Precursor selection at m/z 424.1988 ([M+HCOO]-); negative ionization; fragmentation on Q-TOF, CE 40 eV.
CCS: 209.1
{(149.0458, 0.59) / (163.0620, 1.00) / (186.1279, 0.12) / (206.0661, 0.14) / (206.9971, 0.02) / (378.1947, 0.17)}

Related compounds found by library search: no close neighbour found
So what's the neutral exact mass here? 379.2008
Formulas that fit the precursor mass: C21H25N5O2 (-0.6 ppm), C10H28ClF2N9O2 (-4.4 ppm), C15H30ClN5O4 (+5.2 ppm); 43 CHNOPSFCl formulas within 10 ppm
What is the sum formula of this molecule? C21H25N5O2
SMILES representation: Cn1ncc2c(=O)n(CC(=O)NC3CC(C)(C)CCc4ccccc43)cnc21
